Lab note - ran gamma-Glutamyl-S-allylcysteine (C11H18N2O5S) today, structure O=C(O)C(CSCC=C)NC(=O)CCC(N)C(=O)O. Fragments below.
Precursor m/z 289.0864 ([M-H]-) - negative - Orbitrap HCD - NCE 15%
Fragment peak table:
73.0111 (18) C3H5S-
86.0241 (9) C3H4NO2-
127.0870 (5) C6H11N2O-
128.0345 (100) C5H6NO3-
153.0660 (10) C7H9N2O2-
160.0429 (11) C6H10NO2S-
171.0766 (54) C7H11N2O3-
179.0449 (2) C8H7N2O3-
197.0560 (2) C8H9N2O4-
215.0663 (10) C8H11N2O5-
271.0749 (13) C11H15N2O4S-
289.0854 (40) C11H17N2O5S-
